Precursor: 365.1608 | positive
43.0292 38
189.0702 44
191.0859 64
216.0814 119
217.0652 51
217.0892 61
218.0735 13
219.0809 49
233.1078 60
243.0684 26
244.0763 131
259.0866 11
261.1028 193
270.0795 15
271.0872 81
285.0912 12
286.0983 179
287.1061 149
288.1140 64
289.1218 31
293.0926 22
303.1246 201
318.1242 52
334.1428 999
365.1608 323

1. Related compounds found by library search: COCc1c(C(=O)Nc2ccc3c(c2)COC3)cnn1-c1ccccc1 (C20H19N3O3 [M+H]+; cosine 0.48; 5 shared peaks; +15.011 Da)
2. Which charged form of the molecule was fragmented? [M+H]+
3. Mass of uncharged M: 364.1535
4. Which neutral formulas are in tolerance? C20H20N4O3 (0.0 ppm), C13H25F4N2O3P (-1.0 ppm), C20H28O2S2 (+1.2 ppm), C13H17FN10O2 (+4.2 ppm); 40 CHNOPSFCl formulas within 5 ppm
5. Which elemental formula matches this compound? C20H20N4O3
6. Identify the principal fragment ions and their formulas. 334.1428 C19H18N4O2+; 303.1246 C18H15N4O+; 288.1140 C18H14N3O+; 286.0983 C18H12N3O+; 271.0872 C18H11N2O+; 261.1028 C17H13N2O+; 244.0763 C17H10NO+; 191.0859 C15H11+
7. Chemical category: Furans / Diphenylfurans
8. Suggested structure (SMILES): C(N)(=NOC)c1ccc(-c2ccc(-c3ccc(C(N)=NOC)cc3)o2)cc1
9. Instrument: Orbitrap ID-X
10. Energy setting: merged NCE 20/30/60
